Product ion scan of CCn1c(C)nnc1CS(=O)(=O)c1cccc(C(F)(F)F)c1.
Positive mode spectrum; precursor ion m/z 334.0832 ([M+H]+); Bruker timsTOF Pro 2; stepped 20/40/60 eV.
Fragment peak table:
334.085 [100] [C13H15F3N3O2S+] / 125.095 [52] / 205.007 [21] / 97.063 [21] / 149.016 [21] / 124.087 [19] [C6H10N3+] / 141.095 [7] / 190.031 [3]
